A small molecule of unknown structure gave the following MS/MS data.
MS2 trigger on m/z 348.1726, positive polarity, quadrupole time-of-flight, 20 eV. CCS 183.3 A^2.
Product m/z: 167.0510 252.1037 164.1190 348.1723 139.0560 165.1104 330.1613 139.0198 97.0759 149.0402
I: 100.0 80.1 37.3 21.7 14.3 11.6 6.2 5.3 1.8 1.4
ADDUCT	[M+H]+
FORMULA	C18H22FN3O3
SMILES	CCOc1c(F)cccc1C(=O)NC1CCOC1c1cnn(C)c1C
